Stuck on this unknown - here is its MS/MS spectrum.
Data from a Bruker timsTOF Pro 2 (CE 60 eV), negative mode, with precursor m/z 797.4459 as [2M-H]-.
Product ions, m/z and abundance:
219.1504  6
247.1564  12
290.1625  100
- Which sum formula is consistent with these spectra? C21H29N5O3
- In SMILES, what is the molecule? CC(C)CC(=O)N1CCC(c2n[nH]c(CNC(=O)OCc3ccccc3)n2)CC1
